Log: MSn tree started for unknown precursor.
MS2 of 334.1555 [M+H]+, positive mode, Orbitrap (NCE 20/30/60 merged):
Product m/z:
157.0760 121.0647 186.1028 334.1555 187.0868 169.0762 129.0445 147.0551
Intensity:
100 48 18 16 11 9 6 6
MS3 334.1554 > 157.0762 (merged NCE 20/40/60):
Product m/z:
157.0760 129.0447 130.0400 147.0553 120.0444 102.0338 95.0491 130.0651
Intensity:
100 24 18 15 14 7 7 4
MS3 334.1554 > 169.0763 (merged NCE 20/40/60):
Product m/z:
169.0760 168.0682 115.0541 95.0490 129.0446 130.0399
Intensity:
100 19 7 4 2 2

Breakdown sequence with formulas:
C20H20N3O2+ -(C10H11NO2)-> C10H9N2+
C20H20N3O2+ -(C9H11NO2)-> C11H9N2+
Q: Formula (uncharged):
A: C20H19N3O2
Q: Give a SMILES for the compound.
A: COc1ccc(CC(=O)N2CC(c3cnc4ccccc4n3)C2)cc1
